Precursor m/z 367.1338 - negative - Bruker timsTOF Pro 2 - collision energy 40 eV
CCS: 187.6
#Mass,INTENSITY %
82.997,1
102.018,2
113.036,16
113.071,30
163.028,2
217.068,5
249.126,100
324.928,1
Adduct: [M-H]-
Formula: C17H24N2O5S
Fragments: 113.071 C5H9N2O-; 113.036 C4H5N2O2-
Rdbe: 7
Smiles: COc1cc(CC(=O)NC(C)C(=O)N2CCS(=O)(=O)CC2)ccc1C
